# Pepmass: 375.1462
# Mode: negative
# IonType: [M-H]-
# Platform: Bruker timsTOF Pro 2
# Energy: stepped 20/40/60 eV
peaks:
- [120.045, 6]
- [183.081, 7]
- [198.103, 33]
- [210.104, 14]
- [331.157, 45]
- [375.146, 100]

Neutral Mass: 376.1535
Precursor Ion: C21H19N4O3-
Fragments: 331.157 C20H19N4O-; 210.104 C13H12N3-; 198.103 C12H12N3-; 120.045 C7H6NO-
Neutral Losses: CO2 (carbon dioxide) to 331.157
Formula: C21H20N4O3
Rdbe: 14
Groups: carboxylic acid, amide, benzene ring, piperidine
Smiles: O=C(O)c1ccc(C(=O)N2CCC(c3nc(-c4ccccc4)n[nH]3)CC2)cc1
Name: 4-[4-(3-phenyl-1H-1,2,4-triazol-5-yl)piperidine-1-carbonyl]benzoic acid
